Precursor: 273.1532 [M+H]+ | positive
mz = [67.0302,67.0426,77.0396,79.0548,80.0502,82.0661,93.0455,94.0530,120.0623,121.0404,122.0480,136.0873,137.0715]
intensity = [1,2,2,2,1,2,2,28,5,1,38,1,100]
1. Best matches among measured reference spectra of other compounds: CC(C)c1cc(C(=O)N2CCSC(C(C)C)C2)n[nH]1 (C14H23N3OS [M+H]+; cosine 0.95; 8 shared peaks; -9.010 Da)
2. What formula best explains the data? C12H18F2N4O
3. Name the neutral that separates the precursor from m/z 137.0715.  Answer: C5H10F2N2
4. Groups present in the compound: amide, secondary amine, piperidine, pyrazole
5. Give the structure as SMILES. CC(C)c1cc(C(=O)NC2CNCCC2(F)F)n[nH]1
6. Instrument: Bruker timsTOF Pro 2
7. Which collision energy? 60 eV
8. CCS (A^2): 164.3
